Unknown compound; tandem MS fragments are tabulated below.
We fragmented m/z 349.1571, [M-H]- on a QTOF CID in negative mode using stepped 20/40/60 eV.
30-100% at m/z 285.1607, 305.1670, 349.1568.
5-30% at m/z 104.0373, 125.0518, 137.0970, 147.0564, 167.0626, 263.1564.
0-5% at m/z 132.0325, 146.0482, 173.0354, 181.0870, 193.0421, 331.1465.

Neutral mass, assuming [M-H]-: 349.1571 + 1.0073 = 350.1644 Da.
Taking C18H23FN2O4 from the 54 candidates at 10 ppm (+0.5 ppm error, RDBE 8).
Top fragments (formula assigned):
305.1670 C17H22FN2O2-, loss of carbon dioxide (CO2)
285.1607 C17H21N2O2-, loss of CHFO2
263.1564 C15H20FN2O-, loss of C3H2O3
173.0354 C9H5N2O2-, loss of C9H17FO2
167.0626 C8H8FN2O-, loss of C10H14O3
147.0564 C8H7N2O-, loss of C10H15FO3
137.0970 C9H13O-, loss of C9H9FN2O3
125.0518 C6H6FN2-, loss of C12H16O4
Fragments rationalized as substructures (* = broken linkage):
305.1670 *CC1(CC(=O)Nc2ccc(F)c(NC(C)=O)c2)CCCCC1
285.1607 *CC1(CC(=O)Nc2ccc(*)c(NC(C)=O)c2)CCCCC1
263.1564 *CC1(CC(=O)Nc2ccc(F)c(N*)c2)CCCCC1
173.0354 *C(=O)Nc1ccc(*)c(NC(C)=O)c1
Everything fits CC(=O)Nc1cc(NC(=O)CC2(CC(=O)O)CCCCC2)ccc1F, a C18H23FN2O4 molecule.
